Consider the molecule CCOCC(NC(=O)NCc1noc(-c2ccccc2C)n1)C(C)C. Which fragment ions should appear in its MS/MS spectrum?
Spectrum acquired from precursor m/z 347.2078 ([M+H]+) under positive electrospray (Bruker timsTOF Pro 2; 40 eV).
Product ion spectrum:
69.071 68 C5H9+
86.097 120 C5H12N+
91.055 176 C7H7+
119.050 999
130.087 259 C6H12NO2+
132.140 61 C7H18NO+
141.103 289 C7H13N2O+
190.098 81 C10H12N3O+
